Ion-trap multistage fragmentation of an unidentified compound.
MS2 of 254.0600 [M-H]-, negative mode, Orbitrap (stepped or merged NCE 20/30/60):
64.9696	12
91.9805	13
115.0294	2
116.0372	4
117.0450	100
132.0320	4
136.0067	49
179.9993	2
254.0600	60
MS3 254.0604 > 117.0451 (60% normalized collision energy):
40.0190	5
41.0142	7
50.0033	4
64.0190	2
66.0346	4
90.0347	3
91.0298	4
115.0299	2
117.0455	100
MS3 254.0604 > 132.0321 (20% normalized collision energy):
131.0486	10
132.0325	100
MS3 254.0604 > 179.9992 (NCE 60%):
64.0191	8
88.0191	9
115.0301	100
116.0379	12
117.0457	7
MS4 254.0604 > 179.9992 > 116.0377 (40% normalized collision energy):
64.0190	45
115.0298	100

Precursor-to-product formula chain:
C10H12N3O3S- -(C3H7NO3S)-> C7H5N2-
C10H12N3O3S- -(C3H8NO)-> C7H4N2O2S- -(O2S)-> C7H4N2-
FORMULA: C10H13N3O3S
SMILES: CC(O)CNS(=O)(=O)c1c[nH]c2ncccc12
